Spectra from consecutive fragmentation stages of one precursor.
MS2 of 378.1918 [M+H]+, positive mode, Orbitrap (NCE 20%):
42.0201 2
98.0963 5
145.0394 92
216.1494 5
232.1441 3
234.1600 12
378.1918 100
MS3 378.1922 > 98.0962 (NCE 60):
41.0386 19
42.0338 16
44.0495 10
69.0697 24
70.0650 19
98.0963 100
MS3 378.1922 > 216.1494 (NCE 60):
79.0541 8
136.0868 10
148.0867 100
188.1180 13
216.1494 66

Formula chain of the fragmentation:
C21H24N5O2+ -(C15H12N4O2)-> C6H12N+
C21H24N5O2+ -(C8H6N2O2)-> C13H18N3+
Q: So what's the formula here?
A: C21H23N5O2
Q: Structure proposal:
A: O=C(c1ccc2nc[nH]c2c1)N1CCC(Cn2nc3c(cc2=O)CCC3)CC1
Q: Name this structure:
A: 2-{[1-(1H-1,3-benzodiazole-5-carbonyl)piperidin-4-yl]methyl}-2H,3H,5H,6H,7H-cyclopenta[c]pyridazin-3-one
